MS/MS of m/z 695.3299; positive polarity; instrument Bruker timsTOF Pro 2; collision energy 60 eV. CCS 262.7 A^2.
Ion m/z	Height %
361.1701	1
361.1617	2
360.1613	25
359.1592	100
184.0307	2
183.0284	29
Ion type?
[2M+Na]+
Elemental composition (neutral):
C18H20N6O
Which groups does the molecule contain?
amide, aniline nitrogen, benzene ring, piperidine, pyrimidine
Q: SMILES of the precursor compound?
C1CN(C(=O)Cc2nc3ncccn3n2)CCC1Nc1ccccc1
